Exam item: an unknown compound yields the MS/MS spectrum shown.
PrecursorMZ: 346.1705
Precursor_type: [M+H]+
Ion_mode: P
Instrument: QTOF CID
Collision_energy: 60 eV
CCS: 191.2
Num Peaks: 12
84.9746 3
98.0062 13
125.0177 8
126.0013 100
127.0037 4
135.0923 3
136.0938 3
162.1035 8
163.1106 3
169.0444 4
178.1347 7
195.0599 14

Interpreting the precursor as [M+H]+ gives M = 346.1705 - 1.0073, i.e. 345.1632 Da.
Accurate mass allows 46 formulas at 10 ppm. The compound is C17H23N5OS (+2.6 ppm, 9 rings plus double bonds).
Annotated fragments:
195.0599 C9H11N2OS+, loss of C8H13N3
162.1035 C9H12N3+, loss of C8H12N2OS
126.0013 C5H4NOS+, loss of C12H20N4
125.0177 C5H5N2S+, loss of C12H19N3O
98.0062 C4H4NS+, loss of C13H20N4O
Structural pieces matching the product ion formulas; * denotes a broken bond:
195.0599 *CCN(CC*)C(=O)c1csc(C)n1
126.0013 *C(=O)c1csc(C)n1
98.0062 *c1csc(C)n1
The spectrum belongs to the C17H23N5OS compound Cc1cc(N2CCN(C(=O)c3csc(C)n3)CC2)nc(C(C)C)n1.
